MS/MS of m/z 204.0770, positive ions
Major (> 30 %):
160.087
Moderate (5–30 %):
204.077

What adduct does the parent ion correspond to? [M+H]+. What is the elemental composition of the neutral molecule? C10H9N3O2. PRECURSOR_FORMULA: C10H10N3O2+. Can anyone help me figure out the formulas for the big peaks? 160.087 C9H10N3+. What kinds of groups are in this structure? carboxylic acid; pyridine; imidazole. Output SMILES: Cc1nccn1-c1ccnc(C(=O)O)c1. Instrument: Orbitrap ID-X. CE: NCE 15%.
